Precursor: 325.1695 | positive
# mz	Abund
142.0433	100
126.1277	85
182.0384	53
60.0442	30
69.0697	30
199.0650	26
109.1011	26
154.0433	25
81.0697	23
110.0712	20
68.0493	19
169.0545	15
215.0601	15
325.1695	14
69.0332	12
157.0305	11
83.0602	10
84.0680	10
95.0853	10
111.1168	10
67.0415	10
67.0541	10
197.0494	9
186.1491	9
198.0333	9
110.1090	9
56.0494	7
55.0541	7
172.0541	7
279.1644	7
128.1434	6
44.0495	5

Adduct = [M+H]+
Formula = C15H24N4O2S
Precursor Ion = C15H25N4O2S+
Groups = amide
Smiles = CC1CCCC(NC(=O)C[S+]([O-])c2n[nH]c(C3CC3)n2)C1C
Instrument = Orbitrap ID-X, MSn scans merged into one pseudo-MS2
Collision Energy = NCE 20/30/40/60 merged
